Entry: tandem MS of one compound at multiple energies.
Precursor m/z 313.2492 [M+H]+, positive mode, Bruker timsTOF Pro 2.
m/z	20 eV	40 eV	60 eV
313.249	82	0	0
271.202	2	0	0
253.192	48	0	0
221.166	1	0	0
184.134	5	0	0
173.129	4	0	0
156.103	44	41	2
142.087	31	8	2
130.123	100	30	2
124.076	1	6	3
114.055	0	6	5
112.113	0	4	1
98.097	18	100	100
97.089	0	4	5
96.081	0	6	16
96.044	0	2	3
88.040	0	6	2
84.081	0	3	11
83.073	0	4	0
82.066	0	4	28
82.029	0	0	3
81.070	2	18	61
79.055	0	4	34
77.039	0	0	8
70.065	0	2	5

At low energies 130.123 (C7H16NO+) dominates the spectrum; 98.097 (C6H12N+) does so at high energies.
Main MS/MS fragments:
253.192 C14H25N2O2+; 156.103 C8H14NO2+; 142.087 C7H12NO2+; 130.123 C7H16NO+; 98.097 C6H12N+; 96.081 C6H10N+; 84.081 C5H10N+; 82.066 C5H8N+
Anyone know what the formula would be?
C17H32N2O3
Please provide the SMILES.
COC1CN(C(=O)NC2CCC(OC(C)C)CC2)CCC1C
